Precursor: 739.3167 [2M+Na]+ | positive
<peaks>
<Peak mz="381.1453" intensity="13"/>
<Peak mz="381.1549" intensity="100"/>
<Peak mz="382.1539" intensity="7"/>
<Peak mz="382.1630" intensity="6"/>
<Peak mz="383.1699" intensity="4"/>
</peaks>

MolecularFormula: C18H22N4O4. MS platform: Bruker timsTOF Pro 2. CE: 20 eV. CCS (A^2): 257.4.
